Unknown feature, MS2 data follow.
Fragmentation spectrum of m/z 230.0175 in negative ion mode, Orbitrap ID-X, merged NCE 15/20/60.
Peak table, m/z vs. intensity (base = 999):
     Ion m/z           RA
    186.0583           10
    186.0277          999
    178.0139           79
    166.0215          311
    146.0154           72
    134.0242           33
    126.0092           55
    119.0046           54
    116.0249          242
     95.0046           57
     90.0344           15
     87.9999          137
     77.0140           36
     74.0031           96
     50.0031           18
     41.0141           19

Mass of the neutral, [M-H]- basis: 230.0175 + 1.0073 = 231.0248 Da
At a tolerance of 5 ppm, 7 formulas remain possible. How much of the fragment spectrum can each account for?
C6H9N5OS2 -0.3 ppm, 19%
C5H11ClFN3O2S +1.4 ppm, 18%
C13H7ClFN -1.4 ppm, 23%
C11H3F2N3O +1.6 ppm, 44%
C8H4F3N3O2 -3.4 ppm, 89%
m/z 186.0277 unexplained by C11H3F2N3O; explained by C8H4F3N3O2 as C7H3F3N3-.
Fragment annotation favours C8H4F3N3O2, with a -3.4 ppm error and RDBE of 7.
Observed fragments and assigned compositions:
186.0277 C7H3F3N3-, loss of carbon dioxide (CO2)
166.0215 C7H2F2N3-, loss of CHFO2
146.0154 C7HFN3-, loss of CH2F2O2
116.0249 C6H2N3-, loss of C2HF3O2
Annotation: c1(C(F)(F)F)cccn2c(C(=O)O)nnc12, C8H4F3N3O2
